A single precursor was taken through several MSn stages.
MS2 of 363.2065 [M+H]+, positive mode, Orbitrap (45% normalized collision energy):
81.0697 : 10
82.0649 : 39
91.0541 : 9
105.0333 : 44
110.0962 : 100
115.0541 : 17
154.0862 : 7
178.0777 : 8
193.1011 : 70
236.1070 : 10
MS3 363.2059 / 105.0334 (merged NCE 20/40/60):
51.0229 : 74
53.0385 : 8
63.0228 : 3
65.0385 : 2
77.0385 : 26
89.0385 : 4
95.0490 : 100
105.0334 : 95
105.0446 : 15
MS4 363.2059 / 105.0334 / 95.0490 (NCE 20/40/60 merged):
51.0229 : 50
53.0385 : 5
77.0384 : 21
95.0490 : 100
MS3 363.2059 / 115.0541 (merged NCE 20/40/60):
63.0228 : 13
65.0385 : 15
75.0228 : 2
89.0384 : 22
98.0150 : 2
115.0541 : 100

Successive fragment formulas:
C23H27N2O2+, minus C14H20N2O2 gives C9H7+
Formula: C23H26N2O2
Class: Tetrahydroisoquinolines / 1-phenyltetrahydroisoquinolines
Name: Solifenacin
Smiles: O=C(OC1CN2CCC1CC2)N1CCc2ccccc2C1c1ccccc1
